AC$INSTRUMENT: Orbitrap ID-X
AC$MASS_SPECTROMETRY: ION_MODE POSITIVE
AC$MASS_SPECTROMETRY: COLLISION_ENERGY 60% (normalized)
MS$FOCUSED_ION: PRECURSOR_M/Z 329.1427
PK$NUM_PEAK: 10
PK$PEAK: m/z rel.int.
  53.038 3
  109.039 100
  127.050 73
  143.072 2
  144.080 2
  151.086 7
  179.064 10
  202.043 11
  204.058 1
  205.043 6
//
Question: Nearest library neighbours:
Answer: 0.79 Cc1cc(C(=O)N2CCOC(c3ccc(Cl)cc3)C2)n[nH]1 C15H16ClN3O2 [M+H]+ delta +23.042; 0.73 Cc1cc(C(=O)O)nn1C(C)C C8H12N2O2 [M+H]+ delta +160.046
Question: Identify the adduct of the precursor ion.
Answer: [M+H]+
Question: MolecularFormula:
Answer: C17H20N4OS
Question: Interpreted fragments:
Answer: 205.043 C10H9N2OS+, 179.064 C9H11N2S+, 151.086 C8H11N2O+, 109.039 C5H5N2O+
Question: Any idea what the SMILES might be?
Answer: Cc1cc(C(=O)Nc2nc3c(C)ccc(C)c3s2)n(C(C)C)n1
